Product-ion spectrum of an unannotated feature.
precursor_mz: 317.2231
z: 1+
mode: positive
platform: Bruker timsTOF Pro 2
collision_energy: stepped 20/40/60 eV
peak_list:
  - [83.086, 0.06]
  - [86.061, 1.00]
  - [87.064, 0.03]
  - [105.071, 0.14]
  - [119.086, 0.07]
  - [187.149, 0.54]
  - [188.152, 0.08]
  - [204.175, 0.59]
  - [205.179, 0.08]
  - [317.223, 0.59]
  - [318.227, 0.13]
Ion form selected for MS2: [M+H]+. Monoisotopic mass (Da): 316.2151. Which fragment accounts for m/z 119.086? C9H11+. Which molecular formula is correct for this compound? C19H28N2O2. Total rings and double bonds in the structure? 7. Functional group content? amide; secondary amine; benzene ring; morpholine. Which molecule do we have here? (3R)-N-[2-(4-cyclohexylphenyl)ethyl]morpholine-3-carboxamide. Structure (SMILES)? O=C(NCCc1ccc(C2CCCCC2)cc1)C1COCCN1.
